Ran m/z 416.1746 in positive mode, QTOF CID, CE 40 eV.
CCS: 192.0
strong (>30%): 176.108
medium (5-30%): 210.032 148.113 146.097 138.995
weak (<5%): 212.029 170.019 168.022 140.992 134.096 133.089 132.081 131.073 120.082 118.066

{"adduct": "[M+H]+", "formula": "C22H26ClN3O3", "smiles": "CN(Cc1ccccc1N1CCOCC1)C(=O)CCNC(=O)c1ccc(Cl)cc1", "name": "3-[(4-chlorophenyl)formamido]-N-methyl-N-{[2-(morpholin-4-yl)phenyl]methyl}propanamide"}
